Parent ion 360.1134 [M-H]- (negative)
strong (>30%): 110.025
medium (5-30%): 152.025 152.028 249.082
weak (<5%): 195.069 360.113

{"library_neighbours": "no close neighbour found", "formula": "C18H20ClN3O3", "fragments": "249.082 C13H14ClN2O-; 195.069 C10H12ClN2-; 152.028 C8H7ClN-; 110.025 C5H4NO2-", "rdbe": "10", "groups": "amide, aniline nitrogen, benzene ring, piperazine, furan, aryl chloride", "name": "N-{3-[4-(4-chlorophenyl)piperazin-1-yl]-3-oxopropyl}furan-3-carboxamide", "smiles": "O=C(NCCC(=O)N1CCN(c2ccc(Cl)cc2)CC1)c1ccoc1", "instrument": "Bruker timsTOF Pro 2", "collision_energy": "stepped 20/40/60 eV", "ccs": "188.1"}
